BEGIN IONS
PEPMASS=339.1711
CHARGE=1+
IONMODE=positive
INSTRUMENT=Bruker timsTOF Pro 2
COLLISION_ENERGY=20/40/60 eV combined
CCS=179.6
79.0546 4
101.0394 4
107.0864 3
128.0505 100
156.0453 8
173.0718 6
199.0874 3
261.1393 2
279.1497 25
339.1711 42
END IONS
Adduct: [M+H]+
Formula: C20H22N2O3
Smiles: COC(=O)C1CC2CCCCC2N1C(=O)c1ccc2ccccc2n1
Name: methyl 1-(quinoline-2-carbonyl)-octahydro-1H-indole-2-carboxylate
